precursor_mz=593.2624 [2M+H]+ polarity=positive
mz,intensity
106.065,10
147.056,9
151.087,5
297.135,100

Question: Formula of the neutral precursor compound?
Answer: C16H16N4O2
Question: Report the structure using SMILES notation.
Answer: O=C(CCc1ccncc1)NCc1ccc2[nH]c(=O)[nH]c2c1
Question: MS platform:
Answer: Bruker timsTOF Pro 2
Question: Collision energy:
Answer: stepped 20/40/60 eV
Question: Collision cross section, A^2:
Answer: 232.1
